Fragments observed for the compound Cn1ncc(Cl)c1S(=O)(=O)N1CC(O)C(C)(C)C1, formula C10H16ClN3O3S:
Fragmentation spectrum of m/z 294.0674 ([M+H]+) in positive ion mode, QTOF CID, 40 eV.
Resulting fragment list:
dominant, >30% at m/z 117.022 [C4H6ClN2+]; 116.014; 178.968 [C4H4ClN2O2S+]; 80.037 [C4H4N2+].
intermediate, 5-30% at m/z 131.001; 115.006 [C4H4ClN2+]; 96.081 [C6H10N+]; 98.097 [C6H12N+].
CCS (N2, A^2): 162.2
